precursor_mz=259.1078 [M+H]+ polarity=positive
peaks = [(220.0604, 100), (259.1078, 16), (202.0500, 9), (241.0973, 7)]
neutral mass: 258.1004
formula: C14H14N2O3
neutral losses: H2O (water) to 241.0973
smiles: COc1ccc2[nH]c(=O)c(C(=O)NC3CC3)cc2c1
instrument: Orbitrap ID-X
collision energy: NCE 15%
